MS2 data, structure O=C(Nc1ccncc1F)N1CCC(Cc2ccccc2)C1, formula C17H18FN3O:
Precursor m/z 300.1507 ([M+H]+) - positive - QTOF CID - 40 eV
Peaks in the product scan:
91.0548:618 105.0706:81 117.0705:496 130.0785:99 139.0309:999 143.0861:163 145.1017:498 162.1286:148
CCS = 175.9
